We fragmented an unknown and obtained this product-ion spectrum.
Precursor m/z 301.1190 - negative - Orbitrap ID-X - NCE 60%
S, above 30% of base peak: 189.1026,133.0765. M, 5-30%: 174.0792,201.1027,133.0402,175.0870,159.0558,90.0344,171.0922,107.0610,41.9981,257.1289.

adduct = [M-H]-
formula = C16H18N2O4
smiles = O=C1CCCCN1c1cccc(NC(=O)C2(C(=O)O)CC2)c1
